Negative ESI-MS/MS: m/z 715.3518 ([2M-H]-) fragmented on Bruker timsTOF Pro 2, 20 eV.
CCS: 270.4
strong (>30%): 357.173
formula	C22H22N4O
fragments	357.173 C22H21N4O-
